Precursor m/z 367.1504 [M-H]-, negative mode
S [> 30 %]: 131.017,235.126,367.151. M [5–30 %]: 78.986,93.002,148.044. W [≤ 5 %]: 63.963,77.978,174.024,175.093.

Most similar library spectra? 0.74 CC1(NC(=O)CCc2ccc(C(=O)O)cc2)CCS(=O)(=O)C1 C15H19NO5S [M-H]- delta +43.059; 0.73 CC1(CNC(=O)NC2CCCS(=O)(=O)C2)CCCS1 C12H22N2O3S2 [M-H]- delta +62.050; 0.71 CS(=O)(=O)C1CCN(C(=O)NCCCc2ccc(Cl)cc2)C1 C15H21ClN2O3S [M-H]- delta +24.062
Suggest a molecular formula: C18H25FN2O3S
Peak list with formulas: 235.126 C13H16FN2O-; 131.017 C5H7O2S-; 93.002 C2H5O2S-
2D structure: CC1(Cc2ccc(F)cc2)CCCN1C(=O)NC1CCCS(=O)(=O)C1
Instrument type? Bruker timsTOF Pro 2
Energy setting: 20/40/60 eV combined
CCS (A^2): 187.8
